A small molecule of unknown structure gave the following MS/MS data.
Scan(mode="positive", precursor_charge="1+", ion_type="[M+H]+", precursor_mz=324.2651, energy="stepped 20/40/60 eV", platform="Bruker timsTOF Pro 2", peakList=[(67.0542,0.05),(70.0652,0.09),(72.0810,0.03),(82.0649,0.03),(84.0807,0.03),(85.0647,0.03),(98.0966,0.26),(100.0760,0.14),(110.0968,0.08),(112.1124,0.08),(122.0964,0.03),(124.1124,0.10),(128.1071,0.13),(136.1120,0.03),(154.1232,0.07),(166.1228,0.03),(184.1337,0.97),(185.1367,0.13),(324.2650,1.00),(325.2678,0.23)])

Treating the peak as [M+H]+ leaves a neutral of 324.2651 - 1.0073 = 323.2578 Da.
At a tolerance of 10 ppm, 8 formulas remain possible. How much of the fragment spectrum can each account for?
C11H33N9S -0.4 ppm, 63%
C18H33N3O2 +1.7 ppm, 86%
C14H29N9 +10.0 ppm, 32%
In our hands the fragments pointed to C18H33N3O2: +1.7 ppm, RDBE 4.
Peak-by-peak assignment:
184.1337 C10H18NO2+, loss of C8H16N2
154.1232 C9H16NO+, loss of C9H18N2O
128.1071 C7H14NO+, loss of C11H20N2O
124.1124 C8H14N+, loss of C10H20N2O2
112.1124 C7H14N+, loss of C11H20N2O2
110.0968 C7H12N+, loss of C11H22N2O2
100.0760 C5H10NO+, loss of C13H24N2O; methylene-morpholinium
98.0966 C6H12N+, loss of C12H22N2O2
70.0652 C4H8N+, loss of C14H26N2O2; pyrrolinium (proline/pyrrolidine immonium)
Matched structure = (6-{[(1-cyclopropyl-5-methylpyrrolidin-3-yl)amino]methyl}-5-methyl-8-oxa-5-azaspiro[3.5]nonan-6-yl)methanol, C18H33N3O2, CC1CC(NCC2(CO)COCC3(CCC3)N2C)CN1C1CC1
